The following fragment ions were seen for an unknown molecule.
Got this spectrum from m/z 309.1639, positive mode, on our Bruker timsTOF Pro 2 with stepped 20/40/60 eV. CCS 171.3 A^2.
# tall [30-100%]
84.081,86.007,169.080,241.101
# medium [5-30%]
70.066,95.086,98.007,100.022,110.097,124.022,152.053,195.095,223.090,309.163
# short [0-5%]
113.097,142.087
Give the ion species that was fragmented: [M+H]+. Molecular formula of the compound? C16H24N2O2S. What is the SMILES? CC(OC1CCCC1)C(=O)N1CCCCC1c1nccs1.
